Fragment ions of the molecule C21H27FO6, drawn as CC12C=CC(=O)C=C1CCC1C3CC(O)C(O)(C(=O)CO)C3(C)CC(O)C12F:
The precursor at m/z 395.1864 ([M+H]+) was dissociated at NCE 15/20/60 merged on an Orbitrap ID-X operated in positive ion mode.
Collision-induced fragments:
225.1272	100	C16H17O+
357.1693	97	C21H25O5+
147.0800	73	C10H11O+
121.0644	63	C8H9O+
339.1587	54	C21H23O4+
375.1799	48	C21H27O6+
321.1483	46	C21H21O3+
171.0801	45	C12H11O+
237.1272	44	C17H17O+
293.1534	34
159.0799	34	C11H11O+
223.1114	33	C16H15O+
185.0958	30	C13H13O+
105.0694	30	C8H9+
145.0644	29	C10H9O+
209.0958	29	C15H13O+
143.0851	27	C11H11+
91.0539	27	C7H7+
311.1642	25	C20H23O3+
275.1430	24
